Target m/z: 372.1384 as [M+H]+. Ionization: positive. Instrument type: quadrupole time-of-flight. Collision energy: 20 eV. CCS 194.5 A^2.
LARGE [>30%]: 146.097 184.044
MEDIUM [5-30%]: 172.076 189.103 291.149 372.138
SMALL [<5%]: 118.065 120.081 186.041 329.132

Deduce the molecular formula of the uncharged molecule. C19H21N3O3S
Proposed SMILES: CCn1c(C(=O)NC(C)c2ccc(S(N)(=O)=O)cc2)cc2ccccc21
Give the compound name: 1-ethyl-N-[1-(4-sulfamoylphenyl)ethyl]-1H-indole-2-carboxamide
